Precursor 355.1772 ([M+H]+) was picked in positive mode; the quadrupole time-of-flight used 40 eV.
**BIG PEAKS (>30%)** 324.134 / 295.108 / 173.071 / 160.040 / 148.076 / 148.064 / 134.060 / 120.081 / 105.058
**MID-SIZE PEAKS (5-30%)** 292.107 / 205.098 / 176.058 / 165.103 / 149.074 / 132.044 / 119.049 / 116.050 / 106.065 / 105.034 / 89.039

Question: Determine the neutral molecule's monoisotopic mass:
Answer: 354.1692
Question: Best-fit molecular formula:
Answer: C19H22N4O3
Question: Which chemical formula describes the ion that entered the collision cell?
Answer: C19H23N4O3+
Question: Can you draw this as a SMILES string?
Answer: CNC(=O)c1ccc(CNC(=O)NCc2ccc(C(=O)NC)cc2)cc1
